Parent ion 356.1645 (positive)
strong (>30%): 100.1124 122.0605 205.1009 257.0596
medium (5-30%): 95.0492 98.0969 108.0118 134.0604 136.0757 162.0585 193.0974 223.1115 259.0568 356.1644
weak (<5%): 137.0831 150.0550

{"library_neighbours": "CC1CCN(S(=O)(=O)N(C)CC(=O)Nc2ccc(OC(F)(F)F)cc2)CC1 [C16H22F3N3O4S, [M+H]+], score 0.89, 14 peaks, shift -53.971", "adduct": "[M+H]+", "neutral_mass": "355.1566", "candidate_formulas": "C16H25N3O4S (+1.8 ppm), C13H23F6NO3 (-2.8 ppm), C16H28ClF2NOS (+6.8 ppm), C12H27ClN5O3P (+9.1 ppm); 58 CHNOPSFCl formulas within 10 ppm", "formula": "C16H25N3O4S", "precursor_ion": "C16H26N3O4S+", "smiles": "c1cc(OC)ccc1NC(=O)CN(C)S(=O)(=O)N1CCCCCC1", "instrument": "Bruker timsTOF Pro 2", "collision_energy": "20/40/60 eV combined", "ccs": "183.0"}
